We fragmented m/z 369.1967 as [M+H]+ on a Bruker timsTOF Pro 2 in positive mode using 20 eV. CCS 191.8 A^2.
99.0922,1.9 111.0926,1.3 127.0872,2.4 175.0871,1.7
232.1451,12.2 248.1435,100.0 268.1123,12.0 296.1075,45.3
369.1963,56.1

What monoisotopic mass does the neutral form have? 368.1882
State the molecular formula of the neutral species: C17H28N4O3S
Interpreted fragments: 296.1075 C13H18N3O3S+; 268.1123 C12H18N3O2S+; 248.1435 C10H22N3O2S+; 232.1451 C13H18N3O+
In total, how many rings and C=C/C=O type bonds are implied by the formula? 6
Give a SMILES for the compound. CCN(CC)S(=O)(=O)N1CCN(C(C)C(=O)Nc2ccccc2)CC1
